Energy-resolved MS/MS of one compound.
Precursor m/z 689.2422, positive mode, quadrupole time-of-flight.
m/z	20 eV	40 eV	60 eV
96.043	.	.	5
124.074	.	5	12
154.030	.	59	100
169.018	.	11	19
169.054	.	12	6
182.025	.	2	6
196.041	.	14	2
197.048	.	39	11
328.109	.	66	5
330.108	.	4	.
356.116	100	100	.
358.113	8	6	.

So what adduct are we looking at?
[2M+Na]+
Which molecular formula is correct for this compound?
C15H19N5O2S
Which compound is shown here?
2-{[1-(2-methylphenyl)-1H-1,2,3,4-tetrazol-5-yl]sulfanyl}-N-[(oxolan-2-yl)methyl]acetamide
Please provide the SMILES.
Cc1ccccc1-n1nnnc1SCC(=O)NCC1CCCO1
